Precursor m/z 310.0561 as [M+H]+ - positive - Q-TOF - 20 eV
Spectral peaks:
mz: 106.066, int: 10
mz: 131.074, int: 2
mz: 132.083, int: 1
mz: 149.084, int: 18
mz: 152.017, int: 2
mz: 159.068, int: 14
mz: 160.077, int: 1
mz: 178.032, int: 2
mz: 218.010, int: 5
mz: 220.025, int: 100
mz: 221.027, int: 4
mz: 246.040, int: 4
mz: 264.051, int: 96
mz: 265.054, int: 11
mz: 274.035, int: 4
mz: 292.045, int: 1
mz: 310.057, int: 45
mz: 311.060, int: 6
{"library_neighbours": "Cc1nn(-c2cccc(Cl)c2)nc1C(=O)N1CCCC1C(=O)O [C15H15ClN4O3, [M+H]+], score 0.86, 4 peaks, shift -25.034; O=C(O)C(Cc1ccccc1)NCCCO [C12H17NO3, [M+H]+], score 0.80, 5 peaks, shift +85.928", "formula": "C11H13F2NO5S", "fragments": "274.035 C11H10F2NO3S+, 264.051 C10H12F2NO3S+, 246.040 C10H10F2NO2S+, 159.068 C10H9NO+", "neutral_losses": "H4O2 (two waters) to 274.035; CH2O2 (formic acid (or H2O + CO)) to 264.051", "groups": "carboxylic acid; sulfone; alcohol; aniline nitrogen; benzene ring", "smiles": "FC(F)S(=O)(=O)c1ccccc1NCC(C)(O)C(=O)O"}
